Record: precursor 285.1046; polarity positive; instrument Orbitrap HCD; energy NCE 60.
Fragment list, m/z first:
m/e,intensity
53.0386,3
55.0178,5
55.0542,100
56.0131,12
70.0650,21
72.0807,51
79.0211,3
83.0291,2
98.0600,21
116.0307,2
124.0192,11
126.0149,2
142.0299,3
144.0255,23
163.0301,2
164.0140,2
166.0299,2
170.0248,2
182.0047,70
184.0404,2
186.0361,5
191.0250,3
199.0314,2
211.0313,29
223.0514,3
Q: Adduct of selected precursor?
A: [M+H]+
Q: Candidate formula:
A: C13H14F2N2O3
Q: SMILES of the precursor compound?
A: COC(=O)c1c(F)ccc(NC(=O)N2CCCC2)c1F
